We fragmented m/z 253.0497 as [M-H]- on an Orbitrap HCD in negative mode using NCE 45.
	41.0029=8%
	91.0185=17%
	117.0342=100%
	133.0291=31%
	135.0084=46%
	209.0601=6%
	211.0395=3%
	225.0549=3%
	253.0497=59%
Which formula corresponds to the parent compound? C15H10O4
Formula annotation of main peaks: 133.0291 C8H5O2-; 117.0342 C8H5O-; 91.0185 C6H3O-
Chemotaxonomic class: Flavones
Enter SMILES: c1cc(-c2cc(=O)c3c(O)cccc3o2)ccc1O
Exam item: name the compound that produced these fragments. 4',5-Dihydroxyflavone
